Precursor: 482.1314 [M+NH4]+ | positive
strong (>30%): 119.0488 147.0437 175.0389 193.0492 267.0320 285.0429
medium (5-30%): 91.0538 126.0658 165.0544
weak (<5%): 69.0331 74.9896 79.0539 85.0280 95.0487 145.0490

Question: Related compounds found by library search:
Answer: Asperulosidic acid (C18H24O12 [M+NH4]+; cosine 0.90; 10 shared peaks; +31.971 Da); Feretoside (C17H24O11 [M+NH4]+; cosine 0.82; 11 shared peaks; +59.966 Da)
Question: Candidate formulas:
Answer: C26H16F4N2S (+1.2 ppm), C23H17F5N2OS (-1.3 ppm), C15H17Cl2F3N10 (+1.9 ppm), C16H23F3O10S (+2.5 ppm), C18H24O12S (-2.7 ppm); 203 CHNOPSFCl formulas within 5 ppm
Question: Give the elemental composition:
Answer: C18H24O12S
Question: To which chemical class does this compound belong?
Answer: Lipids and lipid-like molecules / Prenol lipids
Question: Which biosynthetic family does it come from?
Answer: Terpenoids > Monoterpenoids
Question: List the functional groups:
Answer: carboxylic acid, alcohol, thioether, glycoside
Question: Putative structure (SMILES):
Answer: CSC(=O)OCC1=CC(O)C2C(C(=O)O)=COC(OC3OC(CO)C(O)C(O)C3O)C12
Question: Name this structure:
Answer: paederosidic acid
Question: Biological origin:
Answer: Paederia scandens, Paederia foetida, Saprosma scortechinii
Question: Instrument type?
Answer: Orbitrap ID-X
Question: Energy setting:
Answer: stepped or merged NCE 15/20/60
